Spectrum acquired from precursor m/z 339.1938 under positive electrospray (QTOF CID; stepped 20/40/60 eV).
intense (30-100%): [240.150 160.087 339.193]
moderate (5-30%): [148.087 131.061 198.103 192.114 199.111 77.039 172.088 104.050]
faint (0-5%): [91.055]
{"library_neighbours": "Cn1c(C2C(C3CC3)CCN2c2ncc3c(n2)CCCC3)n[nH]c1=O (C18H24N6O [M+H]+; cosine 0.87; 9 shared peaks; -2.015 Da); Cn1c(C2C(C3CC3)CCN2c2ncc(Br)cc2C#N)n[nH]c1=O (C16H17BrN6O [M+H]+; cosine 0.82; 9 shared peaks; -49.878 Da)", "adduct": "[M+H]+", "formula": "C18H22N6O", "fragments": "240.150 C15H18N3+, 198.103 C12H12N3+, 160.087 C9H10N3+, 148.087 C8H10N3+, 131.061 C8H7N2+", "smiles": "Cc1cc(C)c(C#N)c(N2CCC(C3CC3)C2c2n[nH]c(=O)n2C)n1"}
